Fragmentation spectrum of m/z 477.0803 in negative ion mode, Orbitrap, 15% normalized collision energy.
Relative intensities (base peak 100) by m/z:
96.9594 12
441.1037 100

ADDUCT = [M+Cl]-
CANDIDATE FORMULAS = C17H24F2O9S (0.0 ppm), C21H19FN4O4S (-0.5 ppm), C16H22N6O5S2 (+3.6 ppm); 155 CHNOPSFCl formulas within 5 ppm
FORMULA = C21H19FN4O4S
FRAGMENTS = 441.1037 C21H18FN4O4S-, 96.9594 HO4S-
RDBE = 14
SMILES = CC1(c2ccc(S(C)(=O)=O)cc2)NC(=O)N(Cc2ccn(-c3ccccc3F)n2)C1=O
